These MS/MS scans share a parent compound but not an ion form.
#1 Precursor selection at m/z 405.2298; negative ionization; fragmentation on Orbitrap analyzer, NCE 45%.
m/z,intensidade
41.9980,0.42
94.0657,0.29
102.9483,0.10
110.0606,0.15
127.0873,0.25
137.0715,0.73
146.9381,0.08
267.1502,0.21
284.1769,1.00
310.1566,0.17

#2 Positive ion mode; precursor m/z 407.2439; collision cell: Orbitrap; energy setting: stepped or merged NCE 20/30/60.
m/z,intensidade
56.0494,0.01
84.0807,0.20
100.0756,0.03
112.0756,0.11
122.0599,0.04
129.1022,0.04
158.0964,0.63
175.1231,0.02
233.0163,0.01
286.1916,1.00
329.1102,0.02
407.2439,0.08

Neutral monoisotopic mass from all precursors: 406.2371 from 405.2298 as [M-H]-, 406.2366 from 407.2439 as [M+H]+.
Formula	C24H30N4O2
Fragments	from the [M+H]+ precursor, 286.1916 C17H24N3O+; 158.0964 C11H12N+; 129.1022 C6H13N2O+; 112.0756 C6H10NO+; 84.0807 C5H10N+
Smiles	Cc1ccc2[nH]cc(CCNC(=O)C3CCCN(C(=O)c4[nH]c(C)cc4C)C3)c2c1
Name	1-(3,5-DIMETHYL-1H-PYRROLE-2-CARBONYL)-N-[2-(5-METHYL-1H-INDOL-3-YL)ETHYL]PIPERIDINE-3-CARBOXAMIDE
